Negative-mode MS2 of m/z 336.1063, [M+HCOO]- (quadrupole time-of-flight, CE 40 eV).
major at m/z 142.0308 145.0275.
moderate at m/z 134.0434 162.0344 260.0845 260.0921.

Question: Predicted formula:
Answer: C13H16F3NO3
Question: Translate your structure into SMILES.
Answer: CC(C)(O)C(=O)NC(CO)c1ccccc1C(F)(F)F
